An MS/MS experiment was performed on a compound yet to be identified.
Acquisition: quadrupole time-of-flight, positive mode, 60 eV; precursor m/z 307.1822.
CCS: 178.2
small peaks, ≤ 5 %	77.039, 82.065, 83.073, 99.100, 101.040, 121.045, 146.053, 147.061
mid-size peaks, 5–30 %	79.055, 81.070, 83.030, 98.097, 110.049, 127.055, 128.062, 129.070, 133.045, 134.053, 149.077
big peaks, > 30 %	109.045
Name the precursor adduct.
[M+H]+
Monoisotopic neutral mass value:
306.1744
Which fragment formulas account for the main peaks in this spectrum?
134.053 C9H7F+, 109.045 C7H6F+, 98.097 C6H12N+
Key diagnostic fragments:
109.045 = fluorobenzyl
State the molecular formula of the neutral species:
C17H23FN2O2
DBE:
7
What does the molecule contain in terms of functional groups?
alcohol, urea, benzene ring, piperidine, aryl fluoride
Compound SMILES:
CC1CC(O)CN(C(=O)NC2CC(c3ccc(F)cc3)C2)C1
Identify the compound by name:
(3RS,5SR)-3-hydroxy-5-methyl-N-[(1r,3r)-3-(4-fluorophenyl)cyclobutyl]piperidine-1-carboxamide
